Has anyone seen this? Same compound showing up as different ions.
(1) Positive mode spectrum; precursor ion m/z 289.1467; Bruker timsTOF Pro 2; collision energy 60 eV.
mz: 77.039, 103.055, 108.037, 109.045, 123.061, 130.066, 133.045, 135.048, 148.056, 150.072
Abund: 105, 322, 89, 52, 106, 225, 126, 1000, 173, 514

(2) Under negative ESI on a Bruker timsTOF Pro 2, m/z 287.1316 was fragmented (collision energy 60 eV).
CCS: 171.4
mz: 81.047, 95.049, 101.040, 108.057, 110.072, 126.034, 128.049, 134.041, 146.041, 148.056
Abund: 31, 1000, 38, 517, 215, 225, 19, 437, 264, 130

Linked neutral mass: 288.1394 from 289.1467 as [M+H]+, 288.1389 from 287.1316 as [M-H]-
Q: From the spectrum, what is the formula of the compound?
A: C15H17FN4O
Q: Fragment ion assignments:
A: from the [M+H]+ precursor, 150.072 C9H9FN+; 148.056 C9H7FN+; 135.048 C8H6FN+; 130.066 C9H8N+; 103.055 C8H7+
Q: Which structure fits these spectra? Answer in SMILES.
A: Cc1cc(NC(=O)CN2CCc3ccc(F)cc32)n(C)n1
Q: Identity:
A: N-(1,3-dimethyl-1H-pyrazol-5-yl)-2-(6-fluoro-2,3-dihydro-1H-indol-1-yl)acetamide
